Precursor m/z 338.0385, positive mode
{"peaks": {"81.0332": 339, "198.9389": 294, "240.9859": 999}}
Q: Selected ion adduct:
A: [M+H]+
Q: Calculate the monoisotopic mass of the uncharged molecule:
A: 337.0314
Q: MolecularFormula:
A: C15H16BrNO3
Q: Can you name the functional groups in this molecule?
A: amide, benzene ring, furan, aryl bromide
Q: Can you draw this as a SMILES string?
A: CC(C)Oc1ccc(C(=O)NCc2ccco2)cc1Br
Q: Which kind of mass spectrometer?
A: Orbitrap ID-X
Q: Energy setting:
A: 20% (normalized)
